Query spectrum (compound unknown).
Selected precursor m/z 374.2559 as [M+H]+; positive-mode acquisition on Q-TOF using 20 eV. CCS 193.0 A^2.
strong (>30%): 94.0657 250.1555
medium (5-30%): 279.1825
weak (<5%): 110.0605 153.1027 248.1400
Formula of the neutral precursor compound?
C20H31N5O2
Identify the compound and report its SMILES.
Cc1nc(CN2CCC(CNC(=O)N(C)Cc3cccn3C)CC2)oc1C
